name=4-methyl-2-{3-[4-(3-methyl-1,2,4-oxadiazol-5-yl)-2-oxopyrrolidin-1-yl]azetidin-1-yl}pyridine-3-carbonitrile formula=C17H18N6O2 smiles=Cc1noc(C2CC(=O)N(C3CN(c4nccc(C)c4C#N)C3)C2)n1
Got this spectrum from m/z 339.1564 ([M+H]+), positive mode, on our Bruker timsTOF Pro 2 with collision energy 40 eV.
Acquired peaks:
m/z & height & Annotation \\
339.157 & 8 & C17H19N6O2+ \\
283.120 & 3 & C15H15N4O2+ \\
265.109 & 3 & C15H13N4O+ \\
255.124 & 4 & C14H15N4O+ \\
237.113 & 6 & C14H13N4+ \\
206.093 & 3 & C10H12N3O2+ \\
172.088 & 100 & C10H10N3+ \\
151.051 & 5 & C7H7N2O2+ \\
146.072 & 31 & C8H8N3+ \\
122.061 & 8 & C7H8NO+ \\
119.061 & 3 & C7H7N2+ \\
117.045 & 5 & C7H5N2+ \\
